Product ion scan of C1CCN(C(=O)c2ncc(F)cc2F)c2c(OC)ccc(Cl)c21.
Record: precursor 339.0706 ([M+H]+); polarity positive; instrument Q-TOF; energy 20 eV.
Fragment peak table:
114.0155,118 C5H2F2N+; 142.0103,984 C6H2F2NO+; 160.0208,30; 196.0530,179; 197.0607,657; 224.0480,83 C11H11ClNO2+; 303.0950,695 C16H13F2N2O2+; 339.0718,1000 C16H14ClF2N2O2+
Ion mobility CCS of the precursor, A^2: 165.7
